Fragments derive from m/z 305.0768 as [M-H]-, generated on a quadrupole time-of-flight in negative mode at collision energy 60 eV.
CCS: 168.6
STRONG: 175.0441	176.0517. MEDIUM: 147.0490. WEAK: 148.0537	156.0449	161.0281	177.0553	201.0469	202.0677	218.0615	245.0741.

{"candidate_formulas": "C13H9F3N6 (0.0 ppm), C15H15FN2O2S (+0.8 ppm), C12H19O7P (-9.0 ppm), C20H15ClO (+9.6 ppm); 62 CHNOPSFCl formulas within 10 ppm", "formula": "C15H15FN2O2S", "fragments": "176.0517 C10H7FNO-; 175.0441 C10H6FNO-; 156.0449 C10H6NO-", "smiles": "Cc1cc(F)cc2c(=O)c(C(=O)N3CCSCC3)c[nH]c12"}
